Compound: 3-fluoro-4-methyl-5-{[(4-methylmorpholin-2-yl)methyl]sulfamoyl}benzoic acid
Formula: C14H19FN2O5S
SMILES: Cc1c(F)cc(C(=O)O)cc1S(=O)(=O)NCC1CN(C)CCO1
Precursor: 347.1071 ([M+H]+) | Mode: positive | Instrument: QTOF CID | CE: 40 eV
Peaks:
strong (>30%): m/z 181.0408; 153.0349 [C8H6FO2+]; 125.0400 [C7H6FO+]; 114.0915 [C6H12NO+]; 102.0917 [C5H12NO+]; 88.0760 [C4H10NO+]
medium (5-30%): m/z 347.1071 [C14H20FN2O5S+]; 216.9969 [C8H6FO4S+]; 112.0758 [C6H10NO+]; 100.0754 [C5H10NO+]; 98.0602 [C5H8NO+]; 96.0812 [C6H10N+]; 86.0969 [C5H12N+]; 82.0657 [C5H8N+]; 72.0811 [C4H10N+]; 70.0655 [C4H8N+]
